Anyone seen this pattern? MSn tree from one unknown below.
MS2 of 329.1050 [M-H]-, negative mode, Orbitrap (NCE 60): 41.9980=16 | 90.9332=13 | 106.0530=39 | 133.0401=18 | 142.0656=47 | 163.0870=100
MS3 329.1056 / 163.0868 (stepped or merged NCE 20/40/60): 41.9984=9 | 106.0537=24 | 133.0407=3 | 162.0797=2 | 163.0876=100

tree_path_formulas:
C18H18ClN2O2-, minus C9H7ClO gives C9H11N2O-
formula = C18H19ClN2O2
smiles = C(Cc1ccccc1Cl)C(=O)Nc1ccc(NC(=O)CC)cc1
